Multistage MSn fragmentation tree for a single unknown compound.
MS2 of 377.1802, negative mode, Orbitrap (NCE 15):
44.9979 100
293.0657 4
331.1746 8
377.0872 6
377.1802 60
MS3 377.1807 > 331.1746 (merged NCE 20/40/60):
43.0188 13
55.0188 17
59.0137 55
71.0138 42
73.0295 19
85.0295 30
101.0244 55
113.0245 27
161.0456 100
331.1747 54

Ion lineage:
C17H29O9- -(CH2O2)-> C16H27O7-
1. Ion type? [M+HCOO]-
2. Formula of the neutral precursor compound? C16H28O7
3. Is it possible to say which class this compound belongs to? Organic oxygen compounds > Organooxygen compounds
4. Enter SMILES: CC1(C)OC2(C)CCC1CC2OC1OC(CO)C(O)C(O)C1O
5. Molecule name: (1R,4S,6R)-1,3,3-Trimethyl-2-oxabicyclo[2.2.2]oct-6-yl beta-D-glucopyranoside
6. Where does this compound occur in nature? Atractylodes lancea, Atractylodes japonica, Salvia officinalis, among others
